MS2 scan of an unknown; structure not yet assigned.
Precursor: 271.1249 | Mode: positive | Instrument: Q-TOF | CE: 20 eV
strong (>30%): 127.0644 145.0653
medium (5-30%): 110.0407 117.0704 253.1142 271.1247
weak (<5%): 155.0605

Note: [M+H]+ assumed; M = 271.1249 - 1.0073 = 270.1176 Da.
Accurate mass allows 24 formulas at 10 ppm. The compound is C16H15FN2O (+2.9 ppm, 10 rings plus double bonds).
The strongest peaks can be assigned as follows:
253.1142 C16H14FN2+, loss of water (H2O)
145.0653 C10H9O+, loss of C6H7FN2
117.0704 C9H9+, loss of C7H7FN2O
110.0407 C6H5FN+, loss of C10H11NO
Product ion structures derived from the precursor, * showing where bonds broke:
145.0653 *C(=O)C1CC1c1ccccc1
117.0704 *C1CC1c1ccccc1
110.0407 *Cc1ncccc1F
The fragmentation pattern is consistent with n1cccc(F)c1CNC(=O)C1CC1c1ccccc1, formula C16H15FN2O.
